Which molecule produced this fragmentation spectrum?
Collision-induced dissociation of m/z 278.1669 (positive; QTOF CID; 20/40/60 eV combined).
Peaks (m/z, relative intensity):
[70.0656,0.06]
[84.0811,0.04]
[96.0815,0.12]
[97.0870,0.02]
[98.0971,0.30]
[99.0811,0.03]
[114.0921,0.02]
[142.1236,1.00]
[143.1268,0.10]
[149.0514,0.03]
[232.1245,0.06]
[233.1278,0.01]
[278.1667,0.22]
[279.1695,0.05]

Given [M+H]+, one obtains M = 278.1669 - 1.0073 = 277.1596 Da.
Accurate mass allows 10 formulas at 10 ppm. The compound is C15H20FN3O (+2.1 ppm, 7 rings plus double bonds).
Fragment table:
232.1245 C13H15FN3+, loss of ethanol (C2H6O)
142.1236 C8H16NO+, loss of C7H5FN2
98.0971 C6H12N+, loss of C9H9FN2O
96.0815 C6H10N+, loss of C9H11FN2O
84.0811 C5H10N+, loss of C10H11FN2O; tetrahydropyridinium (piperidine type)
70.0656 C4H8N+, loss of C11H13FN2O
Structural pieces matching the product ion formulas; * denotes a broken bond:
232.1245 *C1CCCN(Cc2nc3c(F)cccc3[nH]2)C1
142.1236 *CN1CCCC(OCC)C1
98.0971 *CN1CCCC(*)C1
96.0815 *CN1CCCC(*)C1
Solution: 2-[(3-ethoxypiperidin-1-yl)methyl]-4-fluoro-1H-1,3-benzodiazole (C15H20FN3O), SMILES CCOC1CCCN(Cc2nc3c(F)cccc3[nH]2)C1.
